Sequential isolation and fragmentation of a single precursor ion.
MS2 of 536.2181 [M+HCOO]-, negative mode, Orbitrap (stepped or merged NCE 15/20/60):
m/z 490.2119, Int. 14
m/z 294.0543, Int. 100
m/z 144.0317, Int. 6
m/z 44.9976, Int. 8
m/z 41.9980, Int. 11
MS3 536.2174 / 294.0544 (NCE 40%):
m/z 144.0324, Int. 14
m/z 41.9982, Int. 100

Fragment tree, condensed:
C24H34N5O7S-, minus C12H22N2O3 gives C12H12N3O4S-
Neutral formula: C23H33N5O5S
Which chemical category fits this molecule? Benzene and substituted derivatives / Benzenesulfonamides
Structure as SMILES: CC(CCNC(=O)c1nnc(-c2ccc(S(=O)(=O)N3CCOCC3)cc2)o1)N1CCCCCC1
Which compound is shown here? N-[3-(AZEPAN-1-YL)BUTYL]-5-[4-(MORPHOLINE-4-SULFONYL)PHENYL]-1,3,4-OXADIAZOLE-2-CARBOXAMIDE
